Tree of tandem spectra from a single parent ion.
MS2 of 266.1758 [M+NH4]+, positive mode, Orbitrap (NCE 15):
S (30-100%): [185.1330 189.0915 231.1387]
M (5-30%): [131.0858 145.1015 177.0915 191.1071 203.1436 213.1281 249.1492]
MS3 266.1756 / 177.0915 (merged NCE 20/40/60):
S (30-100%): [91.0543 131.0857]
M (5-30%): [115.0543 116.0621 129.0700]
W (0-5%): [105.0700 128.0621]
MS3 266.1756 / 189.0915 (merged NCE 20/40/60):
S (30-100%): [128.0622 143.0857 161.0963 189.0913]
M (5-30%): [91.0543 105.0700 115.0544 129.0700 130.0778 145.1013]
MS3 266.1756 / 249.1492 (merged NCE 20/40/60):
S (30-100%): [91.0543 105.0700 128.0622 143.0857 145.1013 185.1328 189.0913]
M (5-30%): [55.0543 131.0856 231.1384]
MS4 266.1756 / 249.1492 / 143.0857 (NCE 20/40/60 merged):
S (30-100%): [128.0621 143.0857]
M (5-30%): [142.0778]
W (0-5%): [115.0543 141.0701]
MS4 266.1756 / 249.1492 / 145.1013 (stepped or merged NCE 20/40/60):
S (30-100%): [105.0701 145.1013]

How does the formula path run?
C15H24NO3+, minus C4H11NO gives C11H13O2+
C15H24NO3+, minus C3H11NO gives C12H13O2+
C15H24NO3+, minus H3N gives C15H21O3+, minus C4H10O3 gives C11H11+
C15H24NO3+, minus H3N gives C15H21O3+, minus C4H8O3 gives C11H13+
formula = C15H20O3
smiles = C=C1C(=O)OC23C1CCC(C)C2CCC1(C)OC13
name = Arteannuin B
